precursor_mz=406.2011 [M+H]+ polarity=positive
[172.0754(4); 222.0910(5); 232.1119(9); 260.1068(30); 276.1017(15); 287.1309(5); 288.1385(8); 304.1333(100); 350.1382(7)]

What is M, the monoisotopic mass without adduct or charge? 405.1940. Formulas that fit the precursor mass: C25H27NO4 (-0.5 ppm), C11H30ClFN9O2P (+1.4 ppm), C14H29F2N3O8 (+3.8 ppm); 45 CHNOPSFCl formulas within 5 ppm. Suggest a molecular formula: C25H27NO4. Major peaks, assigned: 350.1382 C21H20NO4+, 304.1333 C20H18NO2+, 288.1385 C20H18NO+, 287.1309 C20H17NO+, 276.1017 C18H14NO2+, 260.1068 C18H14NO+, 232.1119 C17H14N+, 172.0754 C11H10NO+. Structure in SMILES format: c1c(-c2c(C(OC(C)(C)C)C(=O)O)c(C)nc3ccccc23)ccc2c1CCCO2. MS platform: Orbitrap ID-X. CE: NCE 60.
